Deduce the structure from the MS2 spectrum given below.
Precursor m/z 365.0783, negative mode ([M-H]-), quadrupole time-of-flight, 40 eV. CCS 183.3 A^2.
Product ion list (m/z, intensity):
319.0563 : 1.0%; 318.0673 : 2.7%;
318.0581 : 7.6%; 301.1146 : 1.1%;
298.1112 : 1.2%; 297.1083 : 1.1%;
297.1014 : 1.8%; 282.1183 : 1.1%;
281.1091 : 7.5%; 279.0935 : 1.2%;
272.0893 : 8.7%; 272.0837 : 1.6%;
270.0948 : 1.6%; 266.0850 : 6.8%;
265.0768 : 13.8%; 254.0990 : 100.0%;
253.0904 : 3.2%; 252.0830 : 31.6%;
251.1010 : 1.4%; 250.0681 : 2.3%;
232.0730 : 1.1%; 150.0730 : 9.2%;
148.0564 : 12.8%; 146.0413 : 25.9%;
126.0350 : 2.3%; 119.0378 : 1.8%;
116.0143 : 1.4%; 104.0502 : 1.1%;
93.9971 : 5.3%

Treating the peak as [M-H]- leaves a neutral of 365.0783 + 1.0073 = 366.0856 Da.
formula_candidates=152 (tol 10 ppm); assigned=C17H16F2N2O3S; error=+1.7 ppm; rdbe=10
Interpreting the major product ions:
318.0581 C16H13FNO3S-, loss of CH2FN
272.0893 C16H12F2NO-, loss of CH3NO2S
254.0990 C16H13FNO-, loss of CH2FNO2S
252.0830 C16H11FNO-, loss of CH4FNO2S
150.0730 C9H9FN-, loss of C8H6FNO3S
148.0564 C9H7FN-, loss of C8H8FNO3S
146.0413 C9H5FN-, loss of C8H10FNO3S
93.9971 CH4NO2S-, loss of C16H11F2NO
Solution: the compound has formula C17H16F2N2O3S and SMILES CNS(=O)(=O)c1cc(C(=O)N2CCCc3cc(F)ccc32)ccc1F.
